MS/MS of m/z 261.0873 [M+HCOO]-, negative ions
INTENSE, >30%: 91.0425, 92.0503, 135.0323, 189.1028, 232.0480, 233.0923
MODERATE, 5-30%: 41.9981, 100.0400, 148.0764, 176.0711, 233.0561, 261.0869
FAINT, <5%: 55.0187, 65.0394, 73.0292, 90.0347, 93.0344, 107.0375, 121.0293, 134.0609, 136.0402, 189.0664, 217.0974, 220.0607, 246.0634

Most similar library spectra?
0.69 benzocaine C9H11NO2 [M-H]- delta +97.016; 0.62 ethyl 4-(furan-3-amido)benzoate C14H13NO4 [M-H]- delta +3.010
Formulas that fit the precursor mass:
C7H13ClN6 (+0.3 ppm), C7H12F4N2O (+2.4 ppm), C12H12N2O2 (-3.6 ppm); 4 CHNOPSFCl formulas within 5 ppm
Empirical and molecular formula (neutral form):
C12H12N2O2
Molecular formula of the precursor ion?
C13H13N2O4-
Predicted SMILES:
Cc1cc(C)n(-c2cccc(C(=O)O)c2)n1
MS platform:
Orbitrap ID-X, MSn scans merged into one pseudo-MS2
Which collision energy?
merged NCE 20/30/40/60
